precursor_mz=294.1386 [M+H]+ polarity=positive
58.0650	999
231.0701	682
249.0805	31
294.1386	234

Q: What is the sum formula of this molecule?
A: C13H19N5OS
Q: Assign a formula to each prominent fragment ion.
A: 249.0805 C11H13N4OS+; 231.0701 C11H11N4S+; 58.0650 C3H8N+
Q: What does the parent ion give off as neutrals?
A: C2H7N (dimethylamine or ethylamine) to 249.0805
Q: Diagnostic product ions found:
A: 58.0650 = dimethyliminium
Q: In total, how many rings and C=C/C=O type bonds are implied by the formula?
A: 7
Q: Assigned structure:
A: CN(C)CC1(O)CCCN(c2ncnc3scnc23)C1
Q: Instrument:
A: Orbitrap ID-X
Q: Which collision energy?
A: 30% (normalized)
